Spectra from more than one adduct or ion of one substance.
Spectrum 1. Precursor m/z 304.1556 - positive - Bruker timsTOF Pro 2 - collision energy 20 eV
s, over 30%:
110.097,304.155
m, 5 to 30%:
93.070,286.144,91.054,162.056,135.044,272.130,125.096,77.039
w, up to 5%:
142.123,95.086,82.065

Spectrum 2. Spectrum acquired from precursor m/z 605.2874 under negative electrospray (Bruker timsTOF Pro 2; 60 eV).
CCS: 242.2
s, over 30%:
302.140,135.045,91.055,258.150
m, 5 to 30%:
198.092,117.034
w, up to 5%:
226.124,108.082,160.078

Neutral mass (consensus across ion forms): 303.1483 from 304.1556 as [M+H]+, 303.1473 from 605.2874 as [2M-H]-
- Neutral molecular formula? C17H21NO4
- Which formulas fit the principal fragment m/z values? from the [2M-H]- precursor, 302.140 C17H20NO4-, 258.150 C16H20NO2-, 198.092 C13H12NO-, 135.045 C8H7O2-, 91.055 C7H7-
- Putative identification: 3-[({3-methoxyspiro[3.3]heptan-1-yl}carbamoyl)methyl]benzoic acid
- Please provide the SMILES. COC1CC(NC(=O)Cc2cccc(C(=O)O)c2)C12CCC2
